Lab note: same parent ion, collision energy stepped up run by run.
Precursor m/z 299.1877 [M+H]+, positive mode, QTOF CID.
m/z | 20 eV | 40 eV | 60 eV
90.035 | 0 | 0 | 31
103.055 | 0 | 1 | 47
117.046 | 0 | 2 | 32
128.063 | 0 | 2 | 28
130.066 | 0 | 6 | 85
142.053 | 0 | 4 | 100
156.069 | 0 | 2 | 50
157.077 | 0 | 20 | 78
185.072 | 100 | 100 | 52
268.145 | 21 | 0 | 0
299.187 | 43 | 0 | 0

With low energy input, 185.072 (C11H9N2O+) is the prominent product ion; with high energy input, 142.053 (C9H6N2+) is.
1. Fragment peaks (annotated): 268.145 C16H18N3O+, 185.072 C11H9N2O+, 157.077 C10H9N2+, 156.069 C10H8N2+, 142.053 C9H6N2+, 130.066 C9H8N+, 90.035 C6H4N+
2. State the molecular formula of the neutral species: C17H22N4O
3. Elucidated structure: C1C(NC)CCCN1C(=O)c1ccc(-n2cc(C)cn2)cc1
